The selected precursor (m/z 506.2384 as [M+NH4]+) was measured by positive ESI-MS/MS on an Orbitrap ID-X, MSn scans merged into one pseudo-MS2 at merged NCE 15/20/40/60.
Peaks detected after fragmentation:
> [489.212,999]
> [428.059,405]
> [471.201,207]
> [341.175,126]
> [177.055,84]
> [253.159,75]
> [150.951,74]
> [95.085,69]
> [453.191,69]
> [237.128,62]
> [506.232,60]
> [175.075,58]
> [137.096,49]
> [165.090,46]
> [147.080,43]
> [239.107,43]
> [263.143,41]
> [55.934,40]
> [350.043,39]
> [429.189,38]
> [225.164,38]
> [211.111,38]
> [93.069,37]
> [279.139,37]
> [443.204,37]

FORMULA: C26H32O9
SMILES: C=C1CC2(O)C3(C)CCC(=O)C(C)(C)C3=C(O)C(=O)C2(C)C2C(=O)OC(C)(C(=O)OC)C(=O)C12C
NAME: Terretonin
